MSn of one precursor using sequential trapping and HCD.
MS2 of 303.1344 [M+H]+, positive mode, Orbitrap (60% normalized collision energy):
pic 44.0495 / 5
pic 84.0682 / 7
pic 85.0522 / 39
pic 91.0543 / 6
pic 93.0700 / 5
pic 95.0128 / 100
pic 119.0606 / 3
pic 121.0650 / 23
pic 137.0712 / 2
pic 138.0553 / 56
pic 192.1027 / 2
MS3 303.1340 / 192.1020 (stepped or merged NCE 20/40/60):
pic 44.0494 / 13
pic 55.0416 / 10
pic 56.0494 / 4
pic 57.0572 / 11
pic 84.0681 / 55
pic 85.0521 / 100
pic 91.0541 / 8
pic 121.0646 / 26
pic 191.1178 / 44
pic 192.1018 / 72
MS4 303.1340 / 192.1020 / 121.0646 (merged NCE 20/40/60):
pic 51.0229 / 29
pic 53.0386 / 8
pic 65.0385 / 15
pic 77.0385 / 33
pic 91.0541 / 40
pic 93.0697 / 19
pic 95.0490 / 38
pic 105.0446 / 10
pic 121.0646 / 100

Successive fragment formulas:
C16H19N2O4+, minus C5H5NO2 gives C11H14NO2+, minus C3H5NO gives C8H9O+
formula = C16H18N2O4
smiles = C(CNC(=O)COc1ccc(C)cc1)NC(=O)c1ccco1
